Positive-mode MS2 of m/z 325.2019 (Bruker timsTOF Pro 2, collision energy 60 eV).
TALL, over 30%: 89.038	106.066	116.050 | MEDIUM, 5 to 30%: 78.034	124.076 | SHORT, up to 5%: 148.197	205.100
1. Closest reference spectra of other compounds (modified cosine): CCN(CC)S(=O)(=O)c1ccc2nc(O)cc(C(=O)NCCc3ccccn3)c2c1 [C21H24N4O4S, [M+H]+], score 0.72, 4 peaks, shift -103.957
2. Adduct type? [M+H]+
3. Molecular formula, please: C19H24N4O
4. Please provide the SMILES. CCN1C(=O)CC(CNC(C)c2ccccn2)C1c1cccnc1
5. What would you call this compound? (4S,5R)-1-ethyl-4-({[1-(pyridin-2-yl)ethyl]amino}methyl)-5-(pyridin-3-yl)pyrrolidin-2-one
